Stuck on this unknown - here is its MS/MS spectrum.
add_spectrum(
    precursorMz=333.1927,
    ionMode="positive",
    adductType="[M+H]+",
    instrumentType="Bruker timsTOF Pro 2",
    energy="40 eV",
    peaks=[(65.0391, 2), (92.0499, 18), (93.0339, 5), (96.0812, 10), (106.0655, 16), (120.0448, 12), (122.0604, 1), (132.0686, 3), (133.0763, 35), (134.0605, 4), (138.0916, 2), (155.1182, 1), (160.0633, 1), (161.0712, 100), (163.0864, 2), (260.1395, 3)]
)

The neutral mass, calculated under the [M+H]+ assumption, is 333.1927 - 1.0073 = 332.1854 Da.
Candidates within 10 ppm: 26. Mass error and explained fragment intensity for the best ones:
C17H24N4O3 +1.8 ppm, 100%
C15H21FN8 -5.7 ppm, 86%
C13H20N10O +9.8 ppm, 100%
The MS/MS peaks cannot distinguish C17H24N4O3 from C13H20N10O. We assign C17H24N4O3 (+1.8 ppm error, RDBE 8).
Explaining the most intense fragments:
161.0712 C9H9N2O+, loss of C8H16N2O2
133.0763 C8H9N2+, loss of C9H16N2O3
120.0448 C7H6NO+, loss of C10H19N3O2
106.0655 C7H8N+, loss of C10H17N3O3
92.0499 C6H6N+, loss of C11H19N3O3
These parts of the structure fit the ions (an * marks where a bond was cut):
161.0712 *C(=O)c1cnc(C)nc1C1CC1
133.0763 *c1cnc(C)nc1C1CC1
The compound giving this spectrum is 2-[1-(4-cyclopropyl-2-methylpyrimidine-5-carbonyl)-3-hydroxypiperidin-3-yl]-N-methylacetamide, C17H24N4O3, SMILES CNC(=O)CC1(O)CCCN(C(=O)c2cnc(C)nc2C2CC2)C1.
Caveat: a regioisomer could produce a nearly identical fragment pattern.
